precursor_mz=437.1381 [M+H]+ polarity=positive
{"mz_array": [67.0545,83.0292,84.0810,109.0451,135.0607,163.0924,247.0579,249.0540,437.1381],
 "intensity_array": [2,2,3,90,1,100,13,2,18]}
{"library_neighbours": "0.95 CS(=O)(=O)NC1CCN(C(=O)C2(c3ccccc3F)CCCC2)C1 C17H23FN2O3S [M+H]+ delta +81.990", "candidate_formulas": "C13H27ClF2N6O2S2 (+3.4 ppm), C21H25FN2O3S2 (+4.0 ppm), C12H29ClN6O5S2 (-4.8 ppm), C11H18ClF5N10O (+7.9 ppm); 255 CHNOPSFCl formulas within 10 ppm", "formula": "C21H25FN2O3S2", "rdbe": "10", "smiles": "O=C(N1CCC(NS(=O)(=O)c2cccs2)CC1)C1(c2ccccc2F)CCCC1", "instrument": "Bruker timsTOF Pro 2", "collision_energy": "20/40/60 eV combined", "ccs": "198.2"}
